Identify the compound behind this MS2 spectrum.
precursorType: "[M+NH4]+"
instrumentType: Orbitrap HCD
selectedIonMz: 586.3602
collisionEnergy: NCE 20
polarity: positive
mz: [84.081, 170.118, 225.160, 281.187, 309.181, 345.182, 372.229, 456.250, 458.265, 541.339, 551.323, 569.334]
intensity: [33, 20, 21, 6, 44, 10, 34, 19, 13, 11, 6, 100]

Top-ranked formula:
C31H44N4O6
Proposed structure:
CC(C)CC1NC(=O)C(Cc2ccccc2)NC(=O)C(CCCCCC(=O)C2CO2)NC(=O)C2CCCCN2C1=O
